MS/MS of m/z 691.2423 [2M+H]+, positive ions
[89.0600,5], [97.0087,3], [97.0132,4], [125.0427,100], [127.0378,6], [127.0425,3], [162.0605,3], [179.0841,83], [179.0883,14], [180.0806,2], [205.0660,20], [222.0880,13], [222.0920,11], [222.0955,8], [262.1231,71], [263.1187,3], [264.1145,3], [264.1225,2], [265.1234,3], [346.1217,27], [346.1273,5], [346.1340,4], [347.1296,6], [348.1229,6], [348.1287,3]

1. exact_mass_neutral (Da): 345.1181
2. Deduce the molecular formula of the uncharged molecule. C14H23N3O3S2
3. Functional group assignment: sulfonamide; urea; piperidine; thiophene
4. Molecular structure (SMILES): CCC(NC(=O)NC1CCN(S(C)(=O)=O)CC1)c1cccs1
5. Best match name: 1-(1-methanesulfonylpiperidin-4-yl)-3-[1-(thiophen-2-yl)propyl]urea
6. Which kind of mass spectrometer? Bruker timsTOF Pro 2
7. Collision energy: 40 eV
8. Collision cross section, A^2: 256.3
